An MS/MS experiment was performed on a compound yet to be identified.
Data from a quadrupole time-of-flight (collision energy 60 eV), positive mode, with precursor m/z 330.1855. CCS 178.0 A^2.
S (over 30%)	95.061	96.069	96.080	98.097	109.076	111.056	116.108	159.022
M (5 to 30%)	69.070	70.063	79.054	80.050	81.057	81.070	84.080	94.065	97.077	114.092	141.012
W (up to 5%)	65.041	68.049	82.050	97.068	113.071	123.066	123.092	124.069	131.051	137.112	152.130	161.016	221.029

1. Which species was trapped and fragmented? [M+H]+
2. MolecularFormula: C15H27N3O3S
3. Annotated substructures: alcohol, sulfonamide, pyrrolidine, pyrazole
4. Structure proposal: Cc1nn(CC(C)C)c(C)c1S(=O)(=O)N1CC(C)C(CO)C1
